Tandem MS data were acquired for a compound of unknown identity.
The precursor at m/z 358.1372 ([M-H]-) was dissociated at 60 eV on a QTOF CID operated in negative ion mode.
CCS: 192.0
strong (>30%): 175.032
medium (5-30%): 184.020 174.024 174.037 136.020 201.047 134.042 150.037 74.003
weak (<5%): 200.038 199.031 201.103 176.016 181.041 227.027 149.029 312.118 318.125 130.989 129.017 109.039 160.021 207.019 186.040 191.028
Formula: C19H19F2N3O2
Smiles: O=C(Nc1ccnc(Oc2ccc(F)cc2F)c1)N1CCC2CCCC21
